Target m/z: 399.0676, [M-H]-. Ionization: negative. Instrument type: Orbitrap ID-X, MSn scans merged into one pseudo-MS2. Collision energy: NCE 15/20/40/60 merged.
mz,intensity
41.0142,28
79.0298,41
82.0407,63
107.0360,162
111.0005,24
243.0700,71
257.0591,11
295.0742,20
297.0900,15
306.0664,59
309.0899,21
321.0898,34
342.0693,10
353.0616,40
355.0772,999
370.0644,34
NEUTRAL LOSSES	CO2 (carbon dioxide) to 355.0772
FORMULA	C19H17ClN4O2S
SMILES	Cc1sc2c(c1C)C(c1ccc(Cl)cc1)=NC(CC(=O)O)c1nnc(C)n1-2
